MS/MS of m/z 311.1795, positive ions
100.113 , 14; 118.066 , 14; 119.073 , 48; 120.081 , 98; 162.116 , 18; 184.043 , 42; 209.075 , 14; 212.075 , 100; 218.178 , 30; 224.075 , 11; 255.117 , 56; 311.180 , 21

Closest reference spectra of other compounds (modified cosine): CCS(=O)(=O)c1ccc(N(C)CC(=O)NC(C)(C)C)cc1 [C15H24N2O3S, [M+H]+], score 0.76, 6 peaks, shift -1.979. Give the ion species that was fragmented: [M+H]+. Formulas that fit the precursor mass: C24H22 (+0.2 ppm), C16H23F5 (+0.7 ppm), C16H26N2O2S (+2.3 ppm); 24 CHNOPSFCl formulas within 10 ppm. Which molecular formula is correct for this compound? C16H26N2O2S. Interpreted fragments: 255.117 C12H19N2O2S+; 212.075 C10H14NO2S+; 120.081 C8H10N+. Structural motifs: sulfone; tertiary amine; aniline nitrogen; benzene ring; piperazine. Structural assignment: CCS(=O)(=O)c1ccc(N2CCN(CC(C)C)CC2)cc1. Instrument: Bruker timsTOF Pro 2. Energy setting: 40 eV. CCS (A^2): 184.0.
